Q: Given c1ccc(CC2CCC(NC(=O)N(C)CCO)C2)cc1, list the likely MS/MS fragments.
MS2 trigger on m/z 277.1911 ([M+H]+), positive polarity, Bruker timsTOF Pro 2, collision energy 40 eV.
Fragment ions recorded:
117.071,61 (C9H9+)
101.071,40 (C4H9N2O+)
91.055,1000 (C7H7+)
81.070,51 (C6H9+)
76.077,915 (C3H10NO+)
74.061,45 (C3H8NO+)
